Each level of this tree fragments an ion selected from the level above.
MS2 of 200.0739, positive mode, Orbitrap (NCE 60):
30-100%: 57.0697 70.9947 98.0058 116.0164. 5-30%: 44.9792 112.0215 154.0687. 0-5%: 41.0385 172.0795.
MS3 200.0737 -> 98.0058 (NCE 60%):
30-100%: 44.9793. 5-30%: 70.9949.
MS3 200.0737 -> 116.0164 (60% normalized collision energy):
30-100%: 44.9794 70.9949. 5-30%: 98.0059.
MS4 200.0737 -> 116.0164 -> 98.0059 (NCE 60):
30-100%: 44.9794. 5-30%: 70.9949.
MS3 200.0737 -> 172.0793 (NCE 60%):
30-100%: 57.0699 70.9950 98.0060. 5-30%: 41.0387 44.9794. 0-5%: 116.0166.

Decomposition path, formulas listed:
C9H14NO2S+ -(C5H10O2)-> C4H4NS+
C9H14NO2S+ -(C5H8O)-> C4H6NOS+ -(H2O)-> C4H4NS+
C9H14NO2S+ -(CO)-> C8H14NOS+
Adduct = [M+H]+
Formula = C9H13NO2S
Smiles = c1(C(C)(C)C)nc(CC(=O)O)cs1
